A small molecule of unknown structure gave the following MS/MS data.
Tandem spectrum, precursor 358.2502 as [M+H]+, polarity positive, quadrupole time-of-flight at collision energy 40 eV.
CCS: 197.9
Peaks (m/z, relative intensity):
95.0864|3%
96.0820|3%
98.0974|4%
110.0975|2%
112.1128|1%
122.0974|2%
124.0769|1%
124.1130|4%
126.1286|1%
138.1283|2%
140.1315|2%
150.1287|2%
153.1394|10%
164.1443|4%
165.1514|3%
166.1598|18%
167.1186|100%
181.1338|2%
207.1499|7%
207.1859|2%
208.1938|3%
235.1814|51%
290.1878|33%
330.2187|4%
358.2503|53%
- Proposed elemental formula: C21H31N3O2
- Structure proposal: O=C(c1noc2c1CCCC2)N1CCC2(CCN(CC3CCC3)CC2)C1
